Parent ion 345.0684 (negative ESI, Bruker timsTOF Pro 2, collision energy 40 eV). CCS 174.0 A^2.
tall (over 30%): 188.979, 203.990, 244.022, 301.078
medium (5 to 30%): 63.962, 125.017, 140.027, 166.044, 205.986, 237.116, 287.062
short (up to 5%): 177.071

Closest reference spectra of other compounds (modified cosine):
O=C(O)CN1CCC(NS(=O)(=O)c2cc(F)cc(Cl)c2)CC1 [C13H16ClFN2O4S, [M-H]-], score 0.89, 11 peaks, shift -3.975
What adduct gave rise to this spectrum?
[M-H]-
Which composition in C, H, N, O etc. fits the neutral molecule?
C14H19ClN2O4S
Deduced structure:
Cc1cc(S(=O)(=O)NC2CCN(CC(=O)O)CC2)ccc1Cl
Name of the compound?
2-[4-(4-chloro-3-methylbenzenesulfonamido)piperidin-1-yl]acetic acid
